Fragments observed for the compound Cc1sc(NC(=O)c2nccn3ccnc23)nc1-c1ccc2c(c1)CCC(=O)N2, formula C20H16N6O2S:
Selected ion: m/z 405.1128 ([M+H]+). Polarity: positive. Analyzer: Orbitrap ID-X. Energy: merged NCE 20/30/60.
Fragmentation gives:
55.018	3	C3H3O+
93.044	2
111.055	2
120.055	100	C6H6N3+
136.050	12
185.083	3
244.054	7	C12H10N3OS+
286.065	13	C14H12N3O2S+
405.113	19	C20H17N6O2S+
